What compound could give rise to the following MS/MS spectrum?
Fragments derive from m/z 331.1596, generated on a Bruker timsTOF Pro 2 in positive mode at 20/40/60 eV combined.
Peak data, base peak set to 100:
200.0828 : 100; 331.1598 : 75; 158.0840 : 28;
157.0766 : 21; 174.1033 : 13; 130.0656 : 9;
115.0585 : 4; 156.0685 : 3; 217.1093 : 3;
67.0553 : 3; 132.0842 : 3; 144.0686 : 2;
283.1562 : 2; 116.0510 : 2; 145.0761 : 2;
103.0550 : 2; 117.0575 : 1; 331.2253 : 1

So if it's [M+H]+, the molecule itself is 331.1596 - 1.0073 = 330.1523 Da.
Elemental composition C17H22N4OS (+2.7 ppm, RDBE 9), picked from 46 formulas within 10 ppm.
Fragment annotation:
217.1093 C11H13N4O+, loss of C6H10S
200.0828 C11H10N3O+, loss of C6H13NS
174.1033 C10H12N3+, loss of C7H11NOS
158.0840 C10H10N2+, loss of C7H13N2OS
157.0766 C10H9N2+, loss of C7H14N2OS
156.0685 C10H8N2+, loss of C7H15N2OS
115.0585 C6H11S+, loss of C11H12N4O
For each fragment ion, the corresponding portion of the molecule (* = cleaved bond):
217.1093 *NC(=O)NCc1cccc(-n2ccnc2)c1
200.0828 *C(=O)NCc1cccc(-n2ccnc2)c1
174.1033 *NCc1cccc(-n2ccnc2)c1
158.0840 *Cc1cccc(-n2ccnc2)c1
Answer: 1-{[3-(1H-imidazol-1-yl)phenyl]methyl}-3-[3-(methylsulfanyl)cyclopentyl]urea; C17H22N4OS; CSC1CCC(NC(=O)NCc2cccc(-n3ccnc3)c2)C1
